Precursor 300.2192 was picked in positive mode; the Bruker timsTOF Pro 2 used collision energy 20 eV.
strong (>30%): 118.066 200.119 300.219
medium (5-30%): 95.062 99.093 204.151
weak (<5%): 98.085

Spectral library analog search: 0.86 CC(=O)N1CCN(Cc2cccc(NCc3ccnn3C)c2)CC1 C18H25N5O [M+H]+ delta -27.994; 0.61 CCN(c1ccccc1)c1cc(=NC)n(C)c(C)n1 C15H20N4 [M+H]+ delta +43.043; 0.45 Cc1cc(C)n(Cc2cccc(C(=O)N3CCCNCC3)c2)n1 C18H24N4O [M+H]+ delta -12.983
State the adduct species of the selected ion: [M+H]+
Neutral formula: C17H25N5
Please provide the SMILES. c1(CN2CCN(C)CC2)cccc(NCc2cnn(C)c2)c1
